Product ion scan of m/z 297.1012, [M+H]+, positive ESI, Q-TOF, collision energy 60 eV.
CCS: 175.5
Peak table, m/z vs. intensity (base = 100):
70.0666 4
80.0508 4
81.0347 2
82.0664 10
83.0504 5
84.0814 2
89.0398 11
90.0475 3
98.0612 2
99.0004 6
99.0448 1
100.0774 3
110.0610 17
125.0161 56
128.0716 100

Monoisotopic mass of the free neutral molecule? 296.0928. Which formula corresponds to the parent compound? C14H17ClN2O3. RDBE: 7. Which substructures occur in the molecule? carboxylic acid, amide, tertiary amine, benzene ring, pyrrolidine, aryl chloride. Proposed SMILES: O=C(CN1CCC(C(=O)O)C1)NCc1ccc(Cl)cc1.
